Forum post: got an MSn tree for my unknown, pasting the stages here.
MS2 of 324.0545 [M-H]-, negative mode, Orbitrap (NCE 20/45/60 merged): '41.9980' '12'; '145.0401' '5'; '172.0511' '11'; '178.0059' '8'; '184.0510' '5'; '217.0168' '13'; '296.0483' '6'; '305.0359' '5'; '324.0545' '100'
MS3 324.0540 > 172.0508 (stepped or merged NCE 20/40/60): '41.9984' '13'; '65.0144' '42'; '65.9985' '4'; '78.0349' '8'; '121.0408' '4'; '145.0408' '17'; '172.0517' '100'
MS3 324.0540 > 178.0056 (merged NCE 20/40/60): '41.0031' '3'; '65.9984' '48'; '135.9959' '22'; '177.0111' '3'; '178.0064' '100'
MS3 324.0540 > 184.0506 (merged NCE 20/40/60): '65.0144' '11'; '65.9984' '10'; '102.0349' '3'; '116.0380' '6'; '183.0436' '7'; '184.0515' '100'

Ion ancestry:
C17H11ClN3O2- -(C7H5ClO)-> C10H6N3O-
{"formula": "C17H12ClN3O2", "smiles": "O=C(NN=Cc1ccc(-c2ccc(Cl)cc2)o1)c1cccnc1"}
